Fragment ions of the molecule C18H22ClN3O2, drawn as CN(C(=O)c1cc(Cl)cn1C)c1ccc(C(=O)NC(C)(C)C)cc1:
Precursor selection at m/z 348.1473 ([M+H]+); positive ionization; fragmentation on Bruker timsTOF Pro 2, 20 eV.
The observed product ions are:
mass = np.array([142.0060, 149.0712, 155.0375, 177.0663, 233.1289, 292.0851, 348.1478])
y = np.array([0.03, 0.03, 0.05, 0.99, 0.06, 1.00, 0.17])
